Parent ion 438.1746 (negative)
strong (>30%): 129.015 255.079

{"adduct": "[M-H]-", "formula": "C23H23F2N5O2", "groups": "amide; tertiary amine; benzene ring; piperazine; aryl fluoride", "smiles": "CN1CCN(c2ccc(-c3cccc(NC(=O)COc4ccc(F)cc4F)c3)nn2)CC1", "instrument": "Orbitrap ID-X", "collision_energy": "60% (normalized)"}
